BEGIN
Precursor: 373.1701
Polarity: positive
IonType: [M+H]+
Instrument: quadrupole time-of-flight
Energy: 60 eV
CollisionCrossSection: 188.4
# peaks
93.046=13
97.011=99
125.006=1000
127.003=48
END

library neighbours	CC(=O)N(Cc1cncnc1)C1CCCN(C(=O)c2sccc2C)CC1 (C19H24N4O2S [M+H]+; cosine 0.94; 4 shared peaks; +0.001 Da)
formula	C19H24N4O2S
fragments	125.006 C6H5OS+, 97.011 C5H5S+
smiles	CC(=O)N(Cc1cncnc1)C1CCCN(C(=O)c2ccc(C)s2)CC1
